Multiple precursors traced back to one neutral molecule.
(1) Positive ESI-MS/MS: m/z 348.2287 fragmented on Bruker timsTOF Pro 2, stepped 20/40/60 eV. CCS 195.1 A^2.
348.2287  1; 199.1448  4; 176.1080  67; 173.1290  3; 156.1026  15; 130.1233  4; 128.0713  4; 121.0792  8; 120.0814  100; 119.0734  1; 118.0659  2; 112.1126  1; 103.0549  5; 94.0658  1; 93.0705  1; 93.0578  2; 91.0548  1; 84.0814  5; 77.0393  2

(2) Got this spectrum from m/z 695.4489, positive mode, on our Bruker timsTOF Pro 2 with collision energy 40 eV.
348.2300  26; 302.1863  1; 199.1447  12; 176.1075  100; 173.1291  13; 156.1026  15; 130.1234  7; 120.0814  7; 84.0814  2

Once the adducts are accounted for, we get 347.2214 from 348.2287 as [M+H]+; 347.2208 from 695.4489 as [2M+H]+.
- Neutral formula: C19H29N3O3
- Label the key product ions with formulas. from the [2M+H]+ precursor, 348.2300 C19H30N3O3+, 199.1447 C10H19N2O2+, 176.1075 C11H14NO+, 173.1291 C8H17N2O2+, 156.1026 C8H14NO2+
- Deduced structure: CCOC1CCN(C(=O)NC(C)c2ccc(NC(=O)CC)cc2)CC1
- Compound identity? 4-ethoxy-N-[1-(4-propanamidophenyl)ethyl]piperidine-1-carboxamide
